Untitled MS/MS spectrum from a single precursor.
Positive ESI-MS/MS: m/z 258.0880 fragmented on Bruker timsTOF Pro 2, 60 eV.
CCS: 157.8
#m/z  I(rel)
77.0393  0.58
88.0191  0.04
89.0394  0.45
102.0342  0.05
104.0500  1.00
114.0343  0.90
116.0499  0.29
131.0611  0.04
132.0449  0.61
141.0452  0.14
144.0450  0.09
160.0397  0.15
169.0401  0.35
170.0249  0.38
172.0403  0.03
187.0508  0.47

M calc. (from [M+H]+): 258.0880 - 1.0073 = 257.0807 Da
22 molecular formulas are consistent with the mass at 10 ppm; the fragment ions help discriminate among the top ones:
C6H17ClN5O2P -0.4 ppm, 77%
C13H11N3O3 +2.7 ppm, 100%
C8H12ClN7O +6.0 ppm, 81%
C7H12N7O2P +6.7 ppm, 100%
C11H8FN7 -7.0 ppm, 63%
Candidate C13H11N3O3 preferred (+2.7 ppm, RDBE 10); candidates such as C7H12N7O2P achieve the same coverage only with more heteroatom kinds.
Given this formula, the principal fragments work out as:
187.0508 C10H7N2O2+, loss of C3H5NO
170.0249 C10H4NO2+, loss of C3H8N2O
169.0401 C10H5N2O+, loss of C3H7NO2
141.0452 C9H5N2+, loss of C4H7NO3
77.0393 C6H5+, loss of C7H7N3O3; phenyl
Here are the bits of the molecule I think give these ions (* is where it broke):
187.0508 *n1cnc2c(oc3ccccc32)c1=O
Result: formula C13H11N3O3, SMILES CNC(=O)Cn1cnc2c(oc3ccccc32)c1=O
